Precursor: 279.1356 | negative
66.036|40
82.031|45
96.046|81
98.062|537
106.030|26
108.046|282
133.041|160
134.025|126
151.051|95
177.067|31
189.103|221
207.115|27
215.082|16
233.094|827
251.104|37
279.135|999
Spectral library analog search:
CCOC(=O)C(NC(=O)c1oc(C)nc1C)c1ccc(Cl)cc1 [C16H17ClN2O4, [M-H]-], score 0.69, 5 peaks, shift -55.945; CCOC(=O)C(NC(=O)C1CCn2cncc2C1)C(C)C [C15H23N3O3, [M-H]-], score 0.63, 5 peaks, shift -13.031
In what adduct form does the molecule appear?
[M-H]-
Possible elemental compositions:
C14H20N2O4 (+2.0 ppm), C17H19F3 (-3.6 ppm), C8H21N6O3P (+5.7 ppm); 18 CHNOPSFCl formulas within 10 ppm
Which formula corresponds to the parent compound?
C14H20N2O4
Unsaturation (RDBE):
6
Structural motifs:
ester; amide; pyridine
In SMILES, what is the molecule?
CCOC(=O)CCC(C)NC(=O)c1ccc(C)[nH]c1=O
Which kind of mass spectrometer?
Bruker timsTOF Pro 2
Energy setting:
20/40/60 eV combined
CCS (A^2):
170.4
